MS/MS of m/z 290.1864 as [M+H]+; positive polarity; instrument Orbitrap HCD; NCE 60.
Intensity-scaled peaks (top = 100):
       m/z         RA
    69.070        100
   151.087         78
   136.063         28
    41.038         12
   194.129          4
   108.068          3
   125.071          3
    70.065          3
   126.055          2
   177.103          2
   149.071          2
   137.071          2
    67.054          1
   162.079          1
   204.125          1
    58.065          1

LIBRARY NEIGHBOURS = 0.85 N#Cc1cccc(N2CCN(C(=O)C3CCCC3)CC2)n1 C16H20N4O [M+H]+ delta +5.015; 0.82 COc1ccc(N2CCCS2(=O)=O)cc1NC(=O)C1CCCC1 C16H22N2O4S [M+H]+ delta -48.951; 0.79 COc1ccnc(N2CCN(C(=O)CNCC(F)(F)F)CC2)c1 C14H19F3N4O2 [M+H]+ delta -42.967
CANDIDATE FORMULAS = C16H23N3O2 (+0.3 ppm), C9H23N9S (-2.0 ppm), C11H24ClN7 (+3.3 ppm), C11H23F4N3O (+4.8 ppm); 5 CHNOPSFCl formulas within 5 ppm
FORMULA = C16H23N3O2
FRAGMENTS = 151.087 C8H11N2O+; 136.063 C7H8N2O+; 69.070 C5H9+
SMILES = COc1ccc(N2CCN(C(=O)C3CCCC3)CC2)nc1
